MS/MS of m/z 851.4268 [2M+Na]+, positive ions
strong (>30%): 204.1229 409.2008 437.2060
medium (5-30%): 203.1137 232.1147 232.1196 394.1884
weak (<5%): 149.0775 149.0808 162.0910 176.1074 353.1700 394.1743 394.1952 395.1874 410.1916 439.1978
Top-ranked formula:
C21H27FN6O2
SMILES:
n1(C(Cc2ccc(F)cc2)C(=O)N2CCC(C(=O)N3CCCC3)CC2)nnnc1C
Instrument:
Bruker timsTOF Pro 2
CE:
60 eV
Collision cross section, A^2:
290.0
